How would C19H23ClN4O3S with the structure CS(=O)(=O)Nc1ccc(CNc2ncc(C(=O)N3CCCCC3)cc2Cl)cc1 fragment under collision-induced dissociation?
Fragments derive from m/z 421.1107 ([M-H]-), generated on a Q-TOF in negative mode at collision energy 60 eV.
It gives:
# TALL
202.0985 [C11H12N3O-]
# MEDIUM
90.0227 [C5H2N2-]	118.0172	238.0755 [C11H13ClN3O-]
